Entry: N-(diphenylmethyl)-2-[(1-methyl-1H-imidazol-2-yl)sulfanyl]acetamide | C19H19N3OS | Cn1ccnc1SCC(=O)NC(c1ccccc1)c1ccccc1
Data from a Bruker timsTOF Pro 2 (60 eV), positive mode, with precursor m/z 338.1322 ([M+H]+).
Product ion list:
m/z: 152.0626 165.0704 167.0857 151.0547 141.0701 128.0621 127.0328 115.0548
rel_int: 999 929 365 82 59 58 32 22
CCS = 186.5
